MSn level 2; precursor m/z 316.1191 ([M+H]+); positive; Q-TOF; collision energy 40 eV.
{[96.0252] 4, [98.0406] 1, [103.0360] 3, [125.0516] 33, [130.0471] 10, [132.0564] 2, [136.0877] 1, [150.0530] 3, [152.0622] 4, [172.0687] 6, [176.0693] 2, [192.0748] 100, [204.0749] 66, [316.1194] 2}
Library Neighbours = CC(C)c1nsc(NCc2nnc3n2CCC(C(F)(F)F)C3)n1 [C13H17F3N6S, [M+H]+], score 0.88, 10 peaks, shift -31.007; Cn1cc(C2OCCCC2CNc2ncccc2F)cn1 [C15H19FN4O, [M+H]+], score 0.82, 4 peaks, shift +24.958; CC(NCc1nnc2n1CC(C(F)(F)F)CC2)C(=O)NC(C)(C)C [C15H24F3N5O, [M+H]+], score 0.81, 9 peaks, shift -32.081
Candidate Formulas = C13H13F4N5 (+3.5 ppm), C11H18N5O4P (+6.9 ppm), C9H20Cl2FN7 (-7.3 ppm), C12H15F2N5O3 (-7.8 ppm); 41 CHNOPSFCl formulas within 10 ppm
Formula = C13H13F4N5
Precursor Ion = C13H14F4N5+
Smiles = Fc1cccc(NCc2nnc3n2CC(C(F)(F)F)CC3)n1
